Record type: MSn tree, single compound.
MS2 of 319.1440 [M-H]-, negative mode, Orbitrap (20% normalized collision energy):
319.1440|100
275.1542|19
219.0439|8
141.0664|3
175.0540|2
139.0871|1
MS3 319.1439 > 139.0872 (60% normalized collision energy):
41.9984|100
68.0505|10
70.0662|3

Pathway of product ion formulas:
C12H23N4O4S- -(C5H12N2O3S)-> C7H11N2O-
1. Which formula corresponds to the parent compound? C12H24N4O4S
2. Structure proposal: CC(C(=O)O)N1CCN(S(=O)(=O)N2CCN(C)CC2)CC1
